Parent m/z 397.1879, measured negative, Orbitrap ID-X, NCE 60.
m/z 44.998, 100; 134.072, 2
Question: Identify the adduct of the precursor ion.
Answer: [M+HCOO]-
Question: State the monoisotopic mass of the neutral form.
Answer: 352.1899
Question: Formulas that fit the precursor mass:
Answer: C16H29FO7 (-0.1 ppm), C20H24N4O2 (-0.6 ppm), C15H24F4N4O (+3.0 ppm); 19 CHNOPSFCl formulas within 5 ppm
Question: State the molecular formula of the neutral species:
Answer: C20H24N4O2
Question: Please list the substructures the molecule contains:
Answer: amide; benzene ring; piperidine; pyrazole
Question: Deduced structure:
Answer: Cc1cnn(-c2ccc(C(=O)N3CCC(NC(=O)C4CC4)CC3)cc2)c1
